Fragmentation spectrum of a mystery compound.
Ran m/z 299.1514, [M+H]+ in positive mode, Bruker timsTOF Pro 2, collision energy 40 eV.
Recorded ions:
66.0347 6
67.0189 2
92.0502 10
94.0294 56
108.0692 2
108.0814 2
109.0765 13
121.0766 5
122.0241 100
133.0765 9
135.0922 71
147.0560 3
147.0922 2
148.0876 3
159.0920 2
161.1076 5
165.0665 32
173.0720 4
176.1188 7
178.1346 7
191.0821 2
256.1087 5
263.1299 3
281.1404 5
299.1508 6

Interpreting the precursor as [M+H]+ gives M = 299.1514 - 1.0073, i.e. 298.1441 Da.
Filtering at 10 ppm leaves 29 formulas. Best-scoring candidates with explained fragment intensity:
C13H19FN4O3 0.0 ppm, 95%
C16H18N4O2 +3.8 ppm, 97%
C13H22N4O2S -7.5 ppm, 93%
The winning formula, C16H18N4O2, shows a +3.8 ppm deviation and RDBE 10.
Main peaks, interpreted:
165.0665 C8H9N2O2+, loss of C8H10N2
135.0922 C8H11N2+, loss of C8H8N2O2
133.0765 C8H9N2+, loss of C8H10N2O2
122.0241 C6H4NO2+, loss of C10H15N3
109.0765 C6H9N2+, loss of C10H10N2O2
94.0294 C5H4NO+, loss of C11H15N3O
92.0502 C6H6N+, loss of C10H13N3O2
These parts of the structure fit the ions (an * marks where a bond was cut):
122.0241 *C(=O)c1cc[nH]c(=O)c1
109.0765 *N(*)c1cc(C)ccn1
94.0294 *c1cc[nH]c(=O)c1
92.0502 *c1cc(C)ccn1
It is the C16H18N4O2 compound drawn as Cc1ccnc(N2CCN(C(=O)c3cc[nH]c(=O)c3)CC2)c1.
Isomeric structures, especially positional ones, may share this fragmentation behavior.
